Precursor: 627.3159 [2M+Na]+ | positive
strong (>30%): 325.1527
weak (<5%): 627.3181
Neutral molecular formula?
C17H22N2O3
MS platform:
Bruker timsTOF Pro 2
Collision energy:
20 eV
Collision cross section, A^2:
243.0
